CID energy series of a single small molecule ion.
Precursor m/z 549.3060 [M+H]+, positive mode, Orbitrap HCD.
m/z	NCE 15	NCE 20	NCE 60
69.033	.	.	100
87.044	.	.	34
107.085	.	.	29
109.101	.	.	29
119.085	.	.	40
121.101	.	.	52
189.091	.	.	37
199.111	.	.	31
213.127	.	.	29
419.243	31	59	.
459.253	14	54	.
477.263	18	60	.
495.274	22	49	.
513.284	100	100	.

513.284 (C30H41O7+) rules the low-energy spectrum, and 69.033 (C4H5O+) rules the high-energy one.
Identify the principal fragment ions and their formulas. 513.284 C30H41O7+; 495.274 C30H39O6+; 477.263 C30H37O5+; 419.243 C24H35O6+; 213.127 C15H17O+; 199.111 C14H15O+; 189.091 C12H13O2+; 121.101 C9H13+
Formula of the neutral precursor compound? C30H44O9
Compound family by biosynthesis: Terpenoids / Triterpenoids
Propose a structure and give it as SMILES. CC(CC(=O)CC(C)(O)C1CC(=O)C2(C)C3=C(C(=O)C(O)C12C)C1(C)CCC(O)C(C)(C)C1CC3O)C(=O)O
Identity: 20-Hydroxylganoderic acid G
Reported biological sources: Ganoderma lucidum
